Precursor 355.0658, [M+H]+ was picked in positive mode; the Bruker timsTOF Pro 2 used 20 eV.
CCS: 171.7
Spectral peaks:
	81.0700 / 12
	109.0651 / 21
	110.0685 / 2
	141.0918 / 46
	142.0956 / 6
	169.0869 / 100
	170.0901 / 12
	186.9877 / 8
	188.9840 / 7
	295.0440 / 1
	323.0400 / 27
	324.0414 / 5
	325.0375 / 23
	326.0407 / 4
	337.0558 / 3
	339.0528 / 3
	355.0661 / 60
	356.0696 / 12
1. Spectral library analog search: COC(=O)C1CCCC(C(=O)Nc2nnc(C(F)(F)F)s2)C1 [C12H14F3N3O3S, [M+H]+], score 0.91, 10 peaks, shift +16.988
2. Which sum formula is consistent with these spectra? C15H19BrN2O3
3. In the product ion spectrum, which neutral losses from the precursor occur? CH4O (methanol) to 323.0400
4. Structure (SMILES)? COC(=O)C1CCCC(C(=O)Nc2ccc(Br)c(C)n2)C1
